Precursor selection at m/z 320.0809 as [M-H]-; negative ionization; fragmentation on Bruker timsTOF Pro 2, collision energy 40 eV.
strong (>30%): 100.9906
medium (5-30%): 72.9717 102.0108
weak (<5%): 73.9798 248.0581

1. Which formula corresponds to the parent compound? C15H16ClN3O3
2. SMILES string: CCn1ncc(Cl)c1C(=O)NCCc1ccc(C(=O)O)cc1
